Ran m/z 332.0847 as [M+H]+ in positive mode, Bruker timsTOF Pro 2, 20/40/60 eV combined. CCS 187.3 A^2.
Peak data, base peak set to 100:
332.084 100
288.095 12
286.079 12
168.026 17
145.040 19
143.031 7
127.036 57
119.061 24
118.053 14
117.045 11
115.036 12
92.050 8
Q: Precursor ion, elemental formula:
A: C16H12F2N3O3+
Q: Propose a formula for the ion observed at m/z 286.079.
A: C15H10F2N3O+
Q: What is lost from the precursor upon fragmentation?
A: CO2 (carbon dioxide) to 288.095, CH2O2 (formic acid (or H2O + CO)) to 286.079
Q: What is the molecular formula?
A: C16H11F2N3O3
Q: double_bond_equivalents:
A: 12
Q: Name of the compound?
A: 2-(2,5-difluorophenyl)-2-[(1H-indazol-5-yl)formamido]acetic acid
Q: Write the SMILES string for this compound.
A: c1(F)ccc(F)c(C(NC(=O)c2ccc3[nH]ncc3c2)C(=O)O)c1
